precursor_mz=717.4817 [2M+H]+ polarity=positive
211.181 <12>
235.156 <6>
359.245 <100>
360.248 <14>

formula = C20H30N4O2
fragments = 359.245 C20H31N4O2+, 235.156 C12H19N4O+, 211.181 C12H23N2O+
smiles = O=C(CCC1CCCC1)N1CCN(C(=O)C2CCc3[nH]ncc3C2)CC1
instrument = Bruker timsTOF Pro 2
collision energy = 40 eV
ccs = 271.4
